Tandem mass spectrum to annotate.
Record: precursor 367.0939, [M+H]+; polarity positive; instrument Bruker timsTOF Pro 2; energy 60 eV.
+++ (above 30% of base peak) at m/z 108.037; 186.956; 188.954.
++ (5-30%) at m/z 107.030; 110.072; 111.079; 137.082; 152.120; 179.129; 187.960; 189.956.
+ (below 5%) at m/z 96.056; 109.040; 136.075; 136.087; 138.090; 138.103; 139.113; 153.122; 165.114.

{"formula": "C16H20BrFN4", "name": "7-[(3-bromo-4-fluorophenyl)methyl]-3-(2-methylpropyl)-5H,6H,7H,8H-[1,2,4]triazolo[4,3-a]pyrazine", "smiles": "CC(C)Cc1nnc2n1CCN(Cc1ccc(F)c(Br)c1)C2"}
